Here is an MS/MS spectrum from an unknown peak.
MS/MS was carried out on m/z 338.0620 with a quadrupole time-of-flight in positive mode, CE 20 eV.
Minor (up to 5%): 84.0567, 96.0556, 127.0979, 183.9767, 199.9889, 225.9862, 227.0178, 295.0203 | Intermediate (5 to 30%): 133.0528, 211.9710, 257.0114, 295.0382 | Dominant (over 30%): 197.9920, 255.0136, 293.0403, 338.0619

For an [M+H]+ ion, the uncharged species has mass 338.0620 - 1.0073 = 337.0547 Da.
Allowing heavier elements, C13H16BrN5O fits at +2.7 ppm (RDBE 8).
Fragment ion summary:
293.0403 C12H14BrN4+, loss of formamide (or NH3 + CO) (CH3NO)
255.0136 C10H12BrN2O+, loss of C3H5N3
227.0178 C9H12BrN2+, loss of C4H5N3O
211.9710 C8H7BrNO+, loss of C5H10N4
197.9920 C8H9BrN+, loss of C5H8N4O
Formula C13H16BrN5O - structure CN(Cc1ncnn1C)C(C(N)=O)c1cccc(Br)c1.
